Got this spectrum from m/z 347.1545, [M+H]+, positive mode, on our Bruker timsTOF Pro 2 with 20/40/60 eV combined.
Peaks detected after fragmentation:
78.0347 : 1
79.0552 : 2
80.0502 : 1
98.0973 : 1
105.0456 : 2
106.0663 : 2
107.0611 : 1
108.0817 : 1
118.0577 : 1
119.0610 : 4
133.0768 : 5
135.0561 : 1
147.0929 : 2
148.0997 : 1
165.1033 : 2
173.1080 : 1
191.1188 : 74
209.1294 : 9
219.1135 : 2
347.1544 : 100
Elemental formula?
C17H22N4O2S
Annotated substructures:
amide, aniline nitrogen, pyridine, morpholine, thiazole
Proposed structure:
Cc1csc(N(C)C(=O)c2cc(N3CC(C)OC(C)C3)ccn2)n1
